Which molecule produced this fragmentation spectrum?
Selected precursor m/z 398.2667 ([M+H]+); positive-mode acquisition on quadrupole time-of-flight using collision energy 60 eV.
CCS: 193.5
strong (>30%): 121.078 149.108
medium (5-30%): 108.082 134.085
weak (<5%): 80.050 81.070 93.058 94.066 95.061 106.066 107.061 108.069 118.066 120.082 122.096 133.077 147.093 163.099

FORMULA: C21H31N7O
GROUPS: amide, secondary amine, aniline nitrogen, pyrrolidine, pyrazole, pyrimidine
SMILES: c1(C)c(C)nc(C(=O)NC)nc1N1CCC(NCc2c3c(nn2C)CCCC3)C1
